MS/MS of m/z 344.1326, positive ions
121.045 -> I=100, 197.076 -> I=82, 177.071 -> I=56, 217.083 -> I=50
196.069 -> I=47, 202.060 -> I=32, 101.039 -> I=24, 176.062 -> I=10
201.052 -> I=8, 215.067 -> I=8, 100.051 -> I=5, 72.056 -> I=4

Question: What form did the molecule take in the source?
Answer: [M+H]+
Question: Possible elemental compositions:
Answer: C12H21N7OS2 (+1.2 ppm), C17H15F2N5O (+2.5 ppm), C16H20ClF2N3O (-2.8 ppm), C13H20F3NO6 (+3.1 ppm), C12H15F6N5 (+6.3 ppm); 58 CHNOPSFCl formulas within 10 ppm
Question: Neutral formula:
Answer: C17H15F2N5O
Question: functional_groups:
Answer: amide, benzene ring, aryl fluoride
Question: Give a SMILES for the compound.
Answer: O=C(Cn1cnnn1)NC(Cc1cccc(F)c1)c1cccc(F)c1
Question: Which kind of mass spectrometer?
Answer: Bruker timsTOF Pro 2
Question: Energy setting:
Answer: 40 eV
Question: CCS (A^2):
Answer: 184.0
